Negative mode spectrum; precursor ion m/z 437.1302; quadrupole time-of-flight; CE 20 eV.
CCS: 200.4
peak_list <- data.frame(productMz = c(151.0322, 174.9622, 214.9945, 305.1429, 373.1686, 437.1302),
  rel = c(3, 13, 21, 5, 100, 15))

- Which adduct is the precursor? [M-H]-
- Which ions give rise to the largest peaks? 214.9945 C9H8ClO2S-, 174.9622 C6H4ClO2S-
- Lost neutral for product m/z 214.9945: C12H18N2O2
- Formula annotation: C21H27ClN2O4S
- Which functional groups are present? amide, lactam, sulfone, benzene ring, aryl chloride
- Give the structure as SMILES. O=C1C(NC(=O)C2(S(=O)(=O)c3ccc(Cl)cc3)CC2)CCCN1C1CCCCC1
